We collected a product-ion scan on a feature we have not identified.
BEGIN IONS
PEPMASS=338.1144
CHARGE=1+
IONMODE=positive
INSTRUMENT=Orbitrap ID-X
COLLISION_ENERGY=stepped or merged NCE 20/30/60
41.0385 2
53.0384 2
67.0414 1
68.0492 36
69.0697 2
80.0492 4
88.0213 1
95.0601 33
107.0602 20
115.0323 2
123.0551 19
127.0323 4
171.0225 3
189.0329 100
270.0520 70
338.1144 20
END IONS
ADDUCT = [M+H]+
NEUTRAL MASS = 337.1072
PRECURSOR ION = C13H19F3N3O2S+
FRAGMENTS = 270.0520 C8H11F3N3O2S+; 107.0602 C6H7N2+; 95.0601 C5H7N2+
FORMULA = C13H18F3N3O2S
RDBE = 5
GROUPS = sulfonamide; imidazole; trifluoromethyl
SMILES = O=S(=O)(c1cnc2n1CCC2)N(CC(F)(F)F)C1CCCC1
